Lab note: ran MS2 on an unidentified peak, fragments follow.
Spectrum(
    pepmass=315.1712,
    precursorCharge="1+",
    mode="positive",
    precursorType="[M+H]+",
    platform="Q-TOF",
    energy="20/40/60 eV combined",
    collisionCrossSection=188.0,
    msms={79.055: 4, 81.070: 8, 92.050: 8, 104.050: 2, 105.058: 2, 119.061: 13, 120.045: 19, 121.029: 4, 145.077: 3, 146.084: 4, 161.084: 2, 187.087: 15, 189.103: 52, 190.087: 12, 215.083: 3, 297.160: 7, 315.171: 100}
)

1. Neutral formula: C18H22N2O3
2. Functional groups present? amide; alcohol; benzene ring
3. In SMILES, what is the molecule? Cc1nc(-c2ccc(NC(=O)C3CCC(O)CC3)cc2)oc1C
4. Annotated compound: N-[4-(4,5-dimethyl-1,3-oxazol-2-yl)phenyl]-4-hydroxycyclohexane-1-carboxamide
